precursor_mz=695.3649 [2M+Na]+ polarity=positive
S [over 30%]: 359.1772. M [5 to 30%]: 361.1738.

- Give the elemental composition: C18H28N2O2S
- Report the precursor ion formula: C36H56N4NaO4S2+
- Total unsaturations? 6
- Instrument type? Bruker timsTOF Pro 2
- CE: stepped 20/40/60 eV
- CCS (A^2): 270.5
